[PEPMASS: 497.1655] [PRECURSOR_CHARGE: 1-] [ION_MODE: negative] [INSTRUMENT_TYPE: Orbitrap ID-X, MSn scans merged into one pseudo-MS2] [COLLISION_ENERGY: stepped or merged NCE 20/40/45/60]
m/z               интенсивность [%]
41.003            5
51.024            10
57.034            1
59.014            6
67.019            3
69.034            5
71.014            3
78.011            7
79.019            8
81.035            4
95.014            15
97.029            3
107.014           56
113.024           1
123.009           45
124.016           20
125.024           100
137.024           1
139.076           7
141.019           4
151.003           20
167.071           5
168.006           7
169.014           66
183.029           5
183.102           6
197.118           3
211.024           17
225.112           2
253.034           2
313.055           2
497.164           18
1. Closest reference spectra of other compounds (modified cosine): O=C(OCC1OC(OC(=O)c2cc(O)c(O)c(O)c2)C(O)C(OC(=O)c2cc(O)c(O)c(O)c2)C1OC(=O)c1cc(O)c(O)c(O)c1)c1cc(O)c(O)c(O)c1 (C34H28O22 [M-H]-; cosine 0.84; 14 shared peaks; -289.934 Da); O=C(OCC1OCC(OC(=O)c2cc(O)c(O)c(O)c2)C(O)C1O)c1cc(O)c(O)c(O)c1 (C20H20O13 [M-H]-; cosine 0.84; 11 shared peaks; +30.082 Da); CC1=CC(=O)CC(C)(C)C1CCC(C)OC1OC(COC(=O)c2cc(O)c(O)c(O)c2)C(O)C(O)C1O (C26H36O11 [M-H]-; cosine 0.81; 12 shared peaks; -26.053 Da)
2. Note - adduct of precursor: [M-H]-
3. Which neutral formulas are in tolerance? C13H27F4N8O6P (+0.1 ppm), C23H30O12 (-1.9 ppm), C16H30ClF3N4O8 (+4.7 ppm), C20H37Cl2N4O2PS (-4.8 ppm); 198 CHNOPSFCl formulas within 5 ppm
4. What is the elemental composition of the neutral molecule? C23H30O12
5. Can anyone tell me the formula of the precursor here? C23H29O12-
6. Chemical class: Lipids and lipid-like molecules > Saccharolipids
7. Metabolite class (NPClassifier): Shikimates and Phenylpropanoids / Phenolic acids (C6-C1) / Gallotannins
8. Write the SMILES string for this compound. O(CC1OC(Oc2c(O)cc(C(=O)O)cc2O)C(O)C(O)C1O)C(=O)C1=CCC(C(C)(C)O)CC1
9. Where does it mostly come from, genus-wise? Eucalyptus
